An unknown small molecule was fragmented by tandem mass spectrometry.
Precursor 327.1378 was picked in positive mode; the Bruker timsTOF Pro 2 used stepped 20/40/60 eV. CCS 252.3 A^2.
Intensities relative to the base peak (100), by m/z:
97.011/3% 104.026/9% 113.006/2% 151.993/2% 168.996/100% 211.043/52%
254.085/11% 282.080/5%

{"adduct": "[M+H]+", "precursor_ion": "C15H23N2O4S+", "fragments": "254.085 C12H16NO3S+; 211.043 C10H11O3S+; 168.996 C7H5O3S+", "formula": "C15H22N2O4S", "smiles": "CC(NC(=O)c1ccccc1S(=O)(=O)C(C)C)C(=O)N(C)C", "name": "N,N-dimethyl-2-{[2-(propane-2-sulfonyl)phenyl]formamido}propanamide"}
